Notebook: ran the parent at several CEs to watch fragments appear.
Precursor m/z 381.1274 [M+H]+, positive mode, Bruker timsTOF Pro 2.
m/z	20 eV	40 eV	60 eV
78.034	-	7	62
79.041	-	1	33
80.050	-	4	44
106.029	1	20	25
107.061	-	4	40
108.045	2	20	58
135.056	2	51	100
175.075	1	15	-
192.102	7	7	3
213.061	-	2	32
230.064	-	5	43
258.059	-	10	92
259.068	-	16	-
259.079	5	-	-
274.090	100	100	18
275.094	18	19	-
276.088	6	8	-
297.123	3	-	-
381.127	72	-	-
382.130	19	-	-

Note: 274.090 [C15H16NO2S+] is the top peak at low CE, replaced by 135.056 [C7H7N2O+] once the energy is high.
Q: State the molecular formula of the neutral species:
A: C21H20N2O3S
Q: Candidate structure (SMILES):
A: COc1cc2c(cc1OC)C(c1cccs1)N(C(=O)c1cccnc1)CC2
